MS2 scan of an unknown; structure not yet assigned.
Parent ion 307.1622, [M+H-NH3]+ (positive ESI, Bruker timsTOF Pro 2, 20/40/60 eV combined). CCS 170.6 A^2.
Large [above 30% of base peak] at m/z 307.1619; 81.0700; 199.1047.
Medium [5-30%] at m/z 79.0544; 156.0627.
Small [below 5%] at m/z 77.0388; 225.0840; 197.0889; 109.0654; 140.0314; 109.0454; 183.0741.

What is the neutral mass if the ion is [M+H-NH3]+? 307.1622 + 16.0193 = 323.1815 Da.
Elemental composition C17H23F2N3O (+1.7 ppm, RDBE 7), picked from 22 formulas within 10 ppm.
Consistent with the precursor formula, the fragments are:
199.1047 C10H13F2N2+, loss of C7H8O
156.0627 C8H8F2N+, loss of C9H13NO
81.0700 C6H9+, loss of C11H12F2N2O
79.0544 C6H7+, loss of C11H14F2N2O
77.0388 C6H5+, loss of C11H16F2N2O; phenyl
Assign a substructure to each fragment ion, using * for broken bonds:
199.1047 *N1CCN(c2cc(F)ccc2F)CC1
81.0700 *C1CCCC(*)C1
79.0544 *C1CCCC(*)C1
Our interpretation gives 3-[4-(2,5-difluorophenyl)piperazine-1-carbonyl]cyclohexan-1-amine (C17H23F2N3O): C1CCC(C(=O)N2CCN(c3cc(F)ccc3F)CC2)CC1N
Heads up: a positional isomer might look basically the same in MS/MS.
